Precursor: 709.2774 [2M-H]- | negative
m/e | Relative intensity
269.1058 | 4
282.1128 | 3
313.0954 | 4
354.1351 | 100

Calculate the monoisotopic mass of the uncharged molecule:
355.1420
Composition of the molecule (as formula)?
C20H21NO5
Deduce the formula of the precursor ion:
C40H41N2O10-
Report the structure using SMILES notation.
O=C(CCc1ccc2c(c1)OCCCO2)NCc1cccc(C(=O)O)c1
Instrument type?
Bruker timsTOF Pro 2
CE:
40 eV
Collision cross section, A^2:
246.6
